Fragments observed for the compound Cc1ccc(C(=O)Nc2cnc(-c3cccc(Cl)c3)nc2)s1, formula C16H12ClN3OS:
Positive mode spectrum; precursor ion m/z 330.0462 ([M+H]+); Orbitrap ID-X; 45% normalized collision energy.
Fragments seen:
[125.0054,999] [232.0274,430] [207.0321,143] [330.0461,134] [206.0480,83] [179.0370,29]
